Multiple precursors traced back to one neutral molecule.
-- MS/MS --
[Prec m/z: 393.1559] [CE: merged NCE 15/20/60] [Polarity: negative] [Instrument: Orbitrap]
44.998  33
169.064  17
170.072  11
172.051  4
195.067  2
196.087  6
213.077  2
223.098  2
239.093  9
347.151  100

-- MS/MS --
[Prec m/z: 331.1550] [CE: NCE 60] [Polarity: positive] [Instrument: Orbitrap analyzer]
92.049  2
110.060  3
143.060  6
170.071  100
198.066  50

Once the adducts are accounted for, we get 348.1577 from 393.1559 as [M+HCOO]-; 348.1583 from 331.1550 as [M+H-H2O]+.
{"formula": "C20H20N4O2", "fragments": "from the [M+HCOO]- precursor, 347.151 C20H19N4O2-, 239.093 C13H11N4O-, 170.072 C10H8N3-, 169.064 C10H7N3-", "smiles": "CC(NC(=O)c1ccc(Nc2ncccn2)cc1)C(O)c1ccccc1"}
